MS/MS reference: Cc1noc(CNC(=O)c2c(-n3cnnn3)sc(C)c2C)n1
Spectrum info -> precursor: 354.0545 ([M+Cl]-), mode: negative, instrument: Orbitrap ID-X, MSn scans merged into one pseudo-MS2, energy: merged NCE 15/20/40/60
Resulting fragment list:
strong (>30%): 290.072 179.028 233.026 194.039 233.050 41.998 [CNO-] 41.014 [CHN2-] 234.034 [C10H8N3O2S-]
medium (5-30%): 151.010 42.009 152.018 [C7H6NOS-] 206.039 [C9H8N3OS-]
